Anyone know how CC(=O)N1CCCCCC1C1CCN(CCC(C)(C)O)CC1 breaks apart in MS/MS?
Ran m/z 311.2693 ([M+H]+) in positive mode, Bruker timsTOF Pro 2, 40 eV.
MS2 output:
96.0813: 0.03 <C6H10N+>
98.0965: 0.14 <C6H12N+>
135.1172: 0.02 <C10H15+>
136.1143: 0.03 <C9H14N+>
140.1074: 0.07 <C8H14NO+>
152.1439: 0.29 <C10H18N+>
164.1438: 0.16 <C11H18N+>
166.1590: 0.04 <C11H20N+>
178.1597: 0.03 <C12H20N+>
194.1545: 0.48 <C12H20NO+>
195.1860: 0.41 <C12H23N2+>
208.1701: 0.05 <C13H22NO+>
225.1970: 0.04 <C13H25N2O+>
237.1967: 1.00 <C14H25N2O+>
293.2590: 0.05 <C18H33N2O+>
311.2687: 0.11 <C18H35N2O2+>
